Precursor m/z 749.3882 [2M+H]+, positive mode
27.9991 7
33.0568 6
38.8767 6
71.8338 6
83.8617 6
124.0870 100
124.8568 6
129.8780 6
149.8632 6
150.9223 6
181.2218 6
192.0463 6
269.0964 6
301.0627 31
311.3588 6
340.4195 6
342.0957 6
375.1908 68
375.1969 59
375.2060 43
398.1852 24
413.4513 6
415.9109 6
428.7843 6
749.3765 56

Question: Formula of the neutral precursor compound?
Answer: C18H26N6OS
Question: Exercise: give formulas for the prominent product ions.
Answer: 375.1969 C18H27N6OS+; 124.0870 C6H10N3+
Question: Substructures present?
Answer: urea; piperidine; thiazole
Question: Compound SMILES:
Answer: C1CCCn2c1nnc2C1CCCCN1C(=O)NC(C)c1ncc(C)s1
Question: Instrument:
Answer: Bruker timsTOF Pro 2
Question: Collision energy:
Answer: 20/40/60 eV combined
Question: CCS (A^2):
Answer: 256.3
